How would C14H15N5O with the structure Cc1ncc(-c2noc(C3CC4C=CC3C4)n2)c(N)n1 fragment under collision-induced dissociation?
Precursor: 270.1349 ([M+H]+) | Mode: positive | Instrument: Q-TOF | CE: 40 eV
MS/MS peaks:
mz | 135.067 | 149.070 | 150.078 | 151.062 | 162.078 | 186.078 | 204.088
rel. int. | 3 | 4 | 70 | 28 | 4 | 7 | 100
Ion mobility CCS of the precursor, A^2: 165.7
